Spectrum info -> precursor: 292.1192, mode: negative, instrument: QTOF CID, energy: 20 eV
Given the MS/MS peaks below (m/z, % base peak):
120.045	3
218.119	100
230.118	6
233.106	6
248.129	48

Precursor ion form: [M-H]-
What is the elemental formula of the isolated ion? C15H18NO5-
Can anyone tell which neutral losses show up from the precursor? CO2 (carbon dioxide) to 248.129
Best-fit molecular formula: C15H19NO5
Canonical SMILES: COc1ccc(C(NC(=O)C2CCCOC2)C(=O)O)cc1
